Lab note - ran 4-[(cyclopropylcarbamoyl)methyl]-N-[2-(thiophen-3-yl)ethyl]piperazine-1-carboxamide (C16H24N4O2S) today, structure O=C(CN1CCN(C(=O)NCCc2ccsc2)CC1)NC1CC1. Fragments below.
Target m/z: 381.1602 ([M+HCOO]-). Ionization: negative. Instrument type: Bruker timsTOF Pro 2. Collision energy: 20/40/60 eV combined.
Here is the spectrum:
Low abundance:
183.0317
Less abundant:
109.0661
Abundant:
182.1282 [C9H16N3O-]	335.1566 [C16H23N4O2S-]
Collision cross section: 194.3
